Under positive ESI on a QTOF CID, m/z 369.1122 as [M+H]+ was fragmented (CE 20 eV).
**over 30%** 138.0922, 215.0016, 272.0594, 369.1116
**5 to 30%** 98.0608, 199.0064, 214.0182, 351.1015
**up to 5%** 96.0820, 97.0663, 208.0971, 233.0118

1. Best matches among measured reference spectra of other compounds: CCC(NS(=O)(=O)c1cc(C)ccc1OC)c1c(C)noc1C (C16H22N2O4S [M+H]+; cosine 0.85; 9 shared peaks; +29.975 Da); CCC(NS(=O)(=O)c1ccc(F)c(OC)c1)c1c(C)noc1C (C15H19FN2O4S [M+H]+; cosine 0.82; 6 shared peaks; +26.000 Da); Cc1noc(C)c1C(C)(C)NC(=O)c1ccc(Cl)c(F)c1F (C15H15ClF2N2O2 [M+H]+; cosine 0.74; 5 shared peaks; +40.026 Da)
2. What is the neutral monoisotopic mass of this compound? 368.1042
3. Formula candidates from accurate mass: C16H18ClFN4O3 (-0.6 ppm), C22H18F2OS (+0.8 ppm), C16H20N2O6S (+1.9 ppm), C17H21FN2O2S2 (+5.6 ppm), C9H20F4N6OS2 (-7.3 ppm); 139 CHNOPSFCl formulas within 10 ppm
4. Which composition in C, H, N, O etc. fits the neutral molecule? C16H20N2O6S
5. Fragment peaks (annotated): 351.1015 C16H19N2O5S+, 272.0594 C11H14NO5S+, 215.0016 C8H7O5S+, 138.0922 C8H12NO+, 98.0608 C5H8NO+
6. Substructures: carboxylic acid; methoxy; sulfonamide; benzene ring
7. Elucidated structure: O=C(O)c1ccc(S(=O)(=O)NC(CC)c2c(C)noc2C)c(OC)c1
